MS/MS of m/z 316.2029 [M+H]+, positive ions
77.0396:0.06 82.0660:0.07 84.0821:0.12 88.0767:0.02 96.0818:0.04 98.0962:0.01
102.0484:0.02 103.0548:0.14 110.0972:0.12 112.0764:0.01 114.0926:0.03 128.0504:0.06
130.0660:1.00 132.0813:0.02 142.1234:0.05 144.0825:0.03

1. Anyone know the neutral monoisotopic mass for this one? 315.1947
2. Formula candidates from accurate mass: C10H27ClFN7O (+2.1 ppm), C18H25N3O2 (+3.0 ppm), C13H26ClN7 (+5.7 ppm), C13H25F4N3O (+7.1 ppm); 19 CHNOPSFCl formulas within 10 ppm
3. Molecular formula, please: C18H25N3O2
4. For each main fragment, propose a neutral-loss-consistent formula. 130.0660 C9H8N+, 128.0504 C9H6N+, 110.0972 C7H12N+, 84.0821 C5H10N+, 82.0660 C5H8N+
5. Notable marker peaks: 84.0821 = tetrahydropyridinium (piperidine type); 77.0396 = phenyl
6. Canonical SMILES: n1(CC(=O)NC2CCCN(CCOC)C2)ccc2ccccc21
7. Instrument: Bruker timsTOF Pro 2
8. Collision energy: 60 eV
9. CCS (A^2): 176.6
